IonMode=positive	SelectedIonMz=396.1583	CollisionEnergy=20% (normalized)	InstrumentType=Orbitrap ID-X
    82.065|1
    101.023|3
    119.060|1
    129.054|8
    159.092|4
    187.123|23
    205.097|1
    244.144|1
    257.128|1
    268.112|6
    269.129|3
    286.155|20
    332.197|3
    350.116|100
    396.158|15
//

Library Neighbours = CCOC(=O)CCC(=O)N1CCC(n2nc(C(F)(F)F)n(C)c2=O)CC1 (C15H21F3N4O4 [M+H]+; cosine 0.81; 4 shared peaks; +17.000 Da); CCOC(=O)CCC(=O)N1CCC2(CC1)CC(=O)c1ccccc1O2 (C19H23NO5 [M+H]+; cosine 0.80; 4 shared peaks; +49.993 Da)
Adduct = [M+H]+
Neutral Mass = 395.1515
Formula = C18H25N3O5S
Fragments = 350.116 C16H20N3O4S+, 332.197 C18H26N3O3+, 286.155 C16H20N3O2+, 268.112 C12H18N3O2S+, 187.123 C12H15N2+, 159.092 C10H11N2+, 129.054 C6H9O3+, 101.023 C4H5O3+
Smiles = CCOC(=O)CCC(=O)N1CCC(N2c3ccccc3N(C)S2(=O)=O)CC1
